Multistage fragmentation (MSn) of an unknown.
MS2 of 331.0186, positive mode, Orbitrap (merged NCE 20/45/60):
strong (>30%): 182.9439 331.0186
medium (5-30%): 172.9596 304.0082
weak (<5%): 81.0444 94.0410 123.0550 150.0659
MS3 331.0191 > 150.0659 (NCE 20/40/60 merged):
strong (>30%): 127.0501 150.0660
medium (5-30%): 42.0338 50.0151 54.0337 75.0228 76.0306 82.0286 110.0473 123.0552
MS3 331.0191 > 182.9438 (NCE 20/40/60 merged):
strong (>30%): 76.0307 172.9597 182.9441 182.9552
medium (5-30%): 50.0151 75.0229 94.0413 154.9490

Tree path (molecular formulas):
C14H12BrN4O+ -(C7H8N4)-> C7H4BrO+
Adduct: [M+H]+
Formula: C14H11BrN4O
Smiles: Cc1cc2ncc(NC(=O)c3cccc(Br)c3)cn2n1
